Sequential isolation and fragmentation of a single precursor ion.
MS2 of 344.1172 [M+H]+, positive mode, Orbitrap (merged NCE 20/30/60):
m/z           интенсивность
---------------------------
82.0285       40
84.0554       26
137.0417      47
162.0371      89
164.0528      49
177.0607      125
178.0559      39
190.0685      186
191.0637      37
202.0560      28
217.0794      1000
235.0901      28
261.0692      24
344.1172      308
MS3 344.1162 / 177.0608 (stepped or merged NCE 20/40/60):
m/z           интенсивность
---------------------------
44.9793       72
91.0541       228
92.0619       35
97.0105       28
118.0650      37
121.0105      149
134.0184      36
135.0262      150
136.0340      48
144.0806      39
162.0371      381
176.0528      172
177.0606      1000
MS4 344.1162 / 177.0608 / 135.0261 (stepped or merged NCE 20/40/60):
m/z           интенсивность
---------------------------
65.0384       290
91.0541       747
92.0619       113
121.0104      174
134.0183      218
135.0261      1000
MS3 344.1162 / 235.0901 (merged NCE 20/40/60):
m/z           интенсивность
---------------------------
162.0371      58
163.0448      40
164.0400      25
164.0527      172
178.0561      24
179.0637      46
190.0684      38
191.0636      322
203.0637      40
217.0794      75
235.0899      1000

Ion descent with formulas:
C16H18N5O2S+, minus C4H3N3O gives C12H15N2OS+
Formula: C16H17N5O2S
Smiles: Cc1ccc(C)c2sc(N3CC(OC(=O)c4cn(C)nn4)C3)nc12
